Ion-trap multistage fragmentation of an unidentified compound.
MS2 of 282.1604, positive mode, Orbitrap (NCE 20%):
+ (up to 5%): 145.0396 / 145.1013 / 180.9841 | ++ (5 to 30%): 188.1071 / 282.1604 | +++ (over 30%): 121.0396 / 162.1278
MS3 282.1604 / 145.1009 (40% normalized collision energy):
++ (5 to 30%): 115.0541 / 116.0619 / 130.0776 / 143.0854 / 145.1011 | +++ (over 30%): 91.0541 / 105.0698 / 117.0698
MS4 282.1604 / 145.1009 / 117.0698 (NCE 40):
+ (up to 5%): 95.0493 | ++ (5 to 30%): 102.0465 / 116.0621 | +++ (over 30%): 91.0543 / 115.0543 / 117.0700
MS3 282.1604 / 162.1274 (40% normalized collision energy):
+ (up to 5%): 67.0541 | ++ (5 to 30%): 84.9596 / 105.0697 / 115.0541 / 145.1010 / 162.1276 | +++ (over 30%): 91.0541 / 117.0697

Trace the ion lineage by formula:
C17H20N3O+, minus C6H7N3O gives C11H13+, minus C2H4 gives C9H9+
C17H20N3O+, minus C6H4N2O gives C11H16N+
1. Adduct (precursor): [M+H]+
2. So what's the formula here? C17H19N3O
3. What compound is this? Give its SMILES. O=C(Nc1ccncc1)N1CCCCC1c1ccccc1
